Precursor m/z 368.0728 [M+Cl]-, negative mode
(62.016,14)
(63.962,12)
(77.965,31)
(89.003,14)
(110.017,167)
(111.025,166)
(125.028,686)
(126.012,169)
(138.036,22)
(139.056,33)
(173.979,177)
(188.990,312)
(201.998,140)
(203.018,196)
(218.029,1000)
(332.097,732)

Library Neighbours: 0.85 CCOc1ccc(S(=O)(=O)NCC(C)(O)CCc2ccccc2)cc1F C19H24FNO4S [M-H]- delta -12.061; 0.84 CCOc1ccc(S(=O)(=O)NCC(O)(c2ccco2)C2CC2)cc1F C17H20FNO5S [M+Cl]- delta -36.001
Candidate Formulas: C7H15ClF3N9O (-1.9 ppm), C14H20FNO5S (-3.7 ppm), C18H20FNS2 (+3.8 ppm), C10H22ClFN3O4P (+4.1 ppm); 34 CHNOPSFCl formulas within 5 ppm
Formula: C14H20FNO5S
Precursor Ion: C14H20ClFNO5S-
Rdbe: 5
Smiles: CCOc1ccc(S(=O)(=O)NCC2(O)CCOCC2)cc1F
Instrument: Orbitrap ID-X, MSn scans merged into one pseudo-MS2
Collision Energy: stepped or merged NCE 15/20/40/60
